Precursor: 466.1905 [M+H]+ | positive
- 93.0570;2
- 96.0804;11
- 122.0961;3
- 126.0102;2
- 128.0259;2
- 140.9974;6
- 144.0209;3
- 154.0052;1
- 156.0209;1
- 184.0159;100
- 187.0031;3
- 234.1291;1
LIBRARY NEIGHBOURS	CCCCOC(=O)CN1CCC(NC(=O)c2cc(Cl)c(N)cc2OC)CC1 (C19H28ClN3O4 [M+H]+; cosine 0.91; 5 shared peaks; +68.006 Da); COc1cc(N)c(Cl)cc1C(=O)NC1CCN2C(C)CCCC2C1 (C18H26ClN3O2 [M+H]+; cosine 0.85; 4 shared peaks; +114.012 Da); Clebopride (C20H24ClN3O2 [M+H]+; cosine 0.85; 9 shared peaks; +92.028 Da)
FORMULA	C23H29ClFN3O4
SMILES	COc1cc(N)c(Cl)cc1C(=O)NC1CCN(CCCOc2ccc(F)cc2)CC1OC
NAME	cisapride
INSTRUMENT	Orbitrap ID-X
COLLISION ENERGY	NCE 60
